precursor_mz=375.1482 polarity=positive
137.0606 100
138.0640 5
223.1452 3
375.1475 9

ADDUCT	[M+H]+
NEUTRAL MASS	374.1397
FORMULA	C20H23ClN2O3
SMILES	CC(C)c1occc1C(=O)N1CCN(C(=O)Cc2ccccc2Cl)CC1
NAME	2-(2-chlorophenyl)-1-{4-[2-(propan-2-yl)furan-3-carbonyl]piperazin-1-yl}ethan-1-one
INSTRUMENT	Bruker timsTOF Pro 2
COLLISION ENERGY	20 eV
CCS	188.9
